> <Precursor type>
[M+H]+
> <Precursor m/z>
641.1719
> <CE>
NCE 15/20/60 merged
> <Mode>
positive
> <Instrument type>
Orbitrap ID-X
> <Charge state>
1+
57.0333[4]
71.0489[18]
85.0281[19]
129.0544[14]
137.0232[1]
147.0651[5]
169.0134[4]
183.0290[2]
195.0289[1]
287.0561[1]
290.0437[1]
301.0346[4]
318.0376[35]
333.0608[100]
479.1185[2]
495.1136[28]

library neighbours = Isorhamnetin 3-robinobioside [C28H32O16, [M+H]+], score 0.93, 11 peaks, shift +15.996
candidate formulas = C28H32O17 (+1.1 ppm), C28H35Cl2FN6O2S2 (+3.5 ppm), C24H31ClF6N2O9 (+3.7 ppm); 584 CHNOPSFCl formulas within 5 ppm
formula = C28H32O17
class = Flavonoids / Flavonoid glycosides
groups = phenol; alcohol; methoxy; glycoside; benzene ring
smiles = COc1cc(O)c2c(=O)c(OC3OC(C)C(O)C(O)C3O)c(-c3ccc(O)c(O)c3)oc2c1OC1OC(CO)C(O)C(O)C1O
